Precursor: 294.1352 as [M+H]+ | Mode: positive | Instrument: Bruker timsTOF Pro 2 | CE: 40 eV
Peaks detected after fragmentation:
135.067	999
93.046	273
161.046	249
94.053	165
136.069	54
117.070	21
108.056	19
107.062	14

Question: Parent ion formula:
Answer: C16H16N5O+
Question: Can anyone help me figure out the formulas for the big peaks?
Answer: 161.046 C7H5N4O+, 135.067 C6H7N4+
Question: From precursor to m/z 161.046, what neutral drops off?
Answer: C9H11N
Question: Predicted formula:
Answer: C16H15N5O
Question: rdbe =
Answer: 12
Question: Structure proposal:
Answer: c1ccc2c(c1)CC(NC(=O)Nc1nnc3ccccn13)C2
